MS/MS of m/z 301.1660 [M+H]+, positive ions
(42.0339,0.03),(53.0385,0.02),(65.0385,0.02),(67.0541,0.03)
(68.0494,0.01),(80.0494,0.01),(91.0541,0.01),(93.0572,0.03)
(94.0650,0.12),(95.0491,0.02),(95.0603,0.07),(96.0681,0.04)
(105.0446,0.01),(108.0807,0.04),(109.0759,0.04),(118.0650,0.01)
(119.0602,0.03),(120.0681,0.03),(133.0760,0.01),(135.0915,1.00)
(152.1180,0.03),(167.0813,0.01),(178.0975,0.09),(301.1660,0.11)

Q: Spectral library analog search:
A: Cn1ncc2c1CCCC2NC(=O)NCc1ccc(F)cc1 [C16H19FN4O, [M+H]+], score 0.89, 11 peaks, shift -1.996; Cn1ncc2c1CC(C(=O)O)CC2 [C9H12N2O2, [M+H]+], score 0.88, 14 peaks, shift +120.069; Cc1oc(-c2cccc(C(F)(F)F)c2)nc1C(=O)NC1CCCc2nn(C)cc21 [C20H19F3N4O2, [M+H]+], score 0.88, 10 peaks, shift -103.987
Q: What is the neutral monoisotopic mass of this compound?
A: 300.1586
Q: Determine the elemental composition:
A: C16H20N4O2
Q: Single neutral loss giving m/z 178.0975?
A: C7H9NO
Q: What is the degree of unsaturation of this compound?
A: 9
Q: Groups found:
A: methoxy, urea, benzene ring, pyrazole
Q: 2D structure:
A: COc1cccc(NC(=O)NC2CCCc3nn(C)cc32)c1
Q: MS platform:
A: Orbitrap ID-X, MSn scans merged into one pseudo-MS2
Q: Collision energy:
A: stepped or merged NCE 20/30/40/60
